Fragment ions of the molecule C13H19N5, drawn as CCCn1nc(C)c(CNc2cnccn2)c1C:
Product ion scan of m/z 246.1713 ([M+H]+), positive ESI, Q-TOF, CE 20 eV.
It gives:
m/z                RelativeIntensity
97.077             0.02
108.056            0.04
109.077            0.06
139.124            0.40
151.124            1.00
246.172            0.26
CCS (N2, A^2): 158.7
